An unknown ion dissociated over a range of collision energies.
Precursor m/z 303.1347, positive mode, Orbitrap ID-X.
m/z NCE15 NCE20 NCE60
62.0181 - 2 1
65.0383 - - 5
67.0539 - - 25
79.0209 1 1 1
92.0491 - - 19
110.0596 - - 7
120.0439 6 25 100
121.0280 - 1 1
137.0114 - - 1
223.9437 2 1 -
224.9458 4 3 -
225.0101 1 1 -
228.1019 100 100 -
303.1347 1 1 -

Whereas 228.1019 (C14H14NO2+) is the most intense fragment under gentle conditions, 120.0439 (C7H6NO+) prevails under harsh ones.
ADDUCT	[M+H]+
FRAGMENTS	228.1019 C14H14NO2+, 120.0439 C7H6NO+, 92.0491 C6H6N+, 67.0539 C5H7+
FORMULA	C16H18N2O4
SMILES	O=C(O)CNC(=O)c1ccc(NC(=O)CC2C=CCC2)cc1
